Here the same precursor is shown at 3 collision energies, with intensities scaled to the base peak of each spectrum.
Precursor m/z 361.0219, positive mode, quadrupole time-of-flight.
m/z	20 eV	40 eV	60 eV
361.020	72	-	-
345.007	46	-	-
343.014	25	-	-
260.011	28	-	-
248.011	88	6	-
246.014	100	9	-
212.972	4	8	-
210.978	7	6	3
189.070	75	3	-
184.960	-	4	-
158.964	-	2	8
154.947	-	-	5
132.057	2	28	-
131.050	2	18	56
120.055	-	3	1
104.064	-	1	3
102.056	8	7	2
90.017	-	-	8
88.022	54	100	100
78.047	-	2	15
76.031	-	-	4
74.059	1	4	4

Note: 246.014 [C9H13BrNO2+] is the top peak at low CE, replaced by 88.022 [C3H6NS+] once the energy is high.
Which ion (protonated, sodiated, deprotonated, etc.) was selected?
[M+H]+
Major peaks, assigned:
345.007 C13H16BrNO3S+, 343.014 C13H16BrN2O2S+, 246.014 C9H13BrNO2+, 189.070 C7H13N2O2S+, 132.057 C9H8O+, 131.050 C9H7O+, 88.022 C3H6NS+, 78.047 C6H6+
Elemental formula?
C13H17BrN2O3S
Any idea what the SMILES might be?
O=C(NCC(O)COc1ccccc1Br)C1CSCN1
